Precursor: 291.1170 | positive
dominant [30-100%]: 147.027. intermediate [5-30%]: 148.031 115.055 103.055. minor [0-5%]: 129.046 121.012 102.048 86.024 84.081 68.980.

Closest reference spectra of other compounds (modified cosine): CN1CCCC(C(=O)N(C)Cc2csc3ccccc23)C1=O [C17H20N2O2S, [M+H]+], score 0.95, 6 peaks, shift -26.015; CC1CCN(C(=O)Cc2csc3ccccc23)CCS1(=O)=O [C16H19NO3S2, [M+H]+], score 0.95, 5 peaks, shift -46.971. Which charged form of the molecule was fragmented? [M+H]+. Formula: C15H18N2O2S. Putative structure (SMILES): CC1CC(O)CN1C(=O)NCc1cc2ccccc2s1. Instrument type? Bruker timsTOF Pro 2. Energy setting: 60 eV. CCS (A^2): 169.0.
